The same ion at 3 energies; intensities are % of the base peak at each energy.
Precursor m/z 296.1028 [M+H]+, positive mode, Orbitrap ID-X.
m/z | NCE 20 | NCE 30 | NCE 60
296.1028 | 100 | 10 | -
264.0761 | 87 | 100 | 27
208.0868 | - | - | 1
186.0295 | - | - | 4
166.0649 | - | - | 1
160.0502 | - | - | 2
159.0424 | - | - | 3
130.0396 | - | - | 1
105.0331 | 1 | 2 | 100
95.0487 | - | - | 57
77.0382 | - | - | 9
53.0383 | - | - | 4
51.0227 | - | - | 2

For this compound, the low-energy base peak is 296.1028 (C16H14N3O3+) and the high-energy base peak is 105.0331 (C7H5O+).
FORMULA	C16H13N3O3
SMILES	COC(=O)Nc1nc2ccc(C(=O)c3ccccc3)cc2[nH]1
NAME	mebendazole
